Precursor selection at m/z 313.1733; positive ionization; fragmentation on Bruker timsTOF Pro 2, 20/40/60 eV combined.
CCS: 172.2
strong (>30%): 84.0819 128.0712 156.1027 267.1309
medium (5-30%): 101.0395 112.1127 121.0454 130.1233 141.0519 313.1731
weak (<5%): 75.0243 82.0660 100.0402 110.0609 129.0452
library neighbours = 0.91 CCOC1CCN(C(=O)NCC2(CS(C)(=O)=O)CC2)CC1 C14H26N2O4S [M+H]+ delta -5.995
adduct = [M+H]+
formula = C16H22F2N2O2
fragments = 267.1309 C14H17F2N2O+; 156.1027 C8H14NO2+; 141.0519 C8H7F2+; 130.1233 C7H16NO+; 128.0712 C6H10NO2+; 112.1127 C7H14N+; 84.0819 C5H10N+
smiles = CCOC1CCN(C(=O)NCCc2ccc(F)cc2F)CC1
